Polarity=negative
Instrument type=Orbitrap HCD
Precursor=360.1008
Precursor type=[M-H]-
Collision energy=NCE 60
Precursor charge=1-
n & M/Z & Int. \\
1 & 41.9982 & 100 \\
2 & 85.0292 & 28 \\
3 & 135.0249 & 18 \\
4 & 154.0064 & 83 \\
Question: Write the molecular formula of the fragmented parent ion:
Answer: C19H19ClNO4-
Question: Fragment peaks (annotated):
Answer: 154.0064 C7H5ClNO-; 85.0292 C4H5O2-; 41.9982 CNO-
Question: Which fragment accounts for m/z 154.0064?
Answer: C7H5ClNO-
Question: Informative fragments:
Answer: 41.9982 = cyanate
Question: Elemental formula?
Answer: C19H20ClNO4
Question: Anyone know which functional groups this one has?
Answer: carboxylic acid, amide, benzene ring, aryl chloride
Question: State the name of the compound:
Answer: bezafibrate
Question: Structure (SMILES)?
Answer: CC(C)(Oc1ccc(CCNC(=O)c2ccc(Cl)cc2)cc1)C(=O)O
